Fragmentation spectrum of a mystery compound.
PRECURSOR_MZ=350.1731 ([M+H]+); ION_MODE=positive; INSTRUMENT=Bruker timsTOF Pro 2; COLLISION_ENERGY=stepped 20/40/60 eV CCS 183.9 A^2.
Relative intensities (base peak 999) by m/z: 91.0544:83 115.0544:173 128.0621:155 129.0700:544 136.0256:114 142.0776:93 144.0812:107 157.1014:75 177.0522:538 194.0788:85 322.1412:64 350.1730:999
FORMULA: C18H19N7O
SMILES: Cc1nc(C(=O)N2Cc3ccccc3C3(CCC3)C2)nn1-c1nnc[nH]1
